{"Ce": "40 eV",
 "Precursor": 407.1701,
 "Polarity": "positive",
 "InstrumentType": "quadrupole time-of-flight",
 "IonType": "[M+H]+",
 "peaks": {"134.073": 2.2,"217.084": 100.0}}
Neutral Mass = 406.1617
Formula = C20H21F3N4O2
Precursor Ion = C20H22F3N4O2+
Smiles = Cc1cc(CN(C)Cc2nc(-c3ccccn3)no2)cc(C)c1OCC(F)(F)F
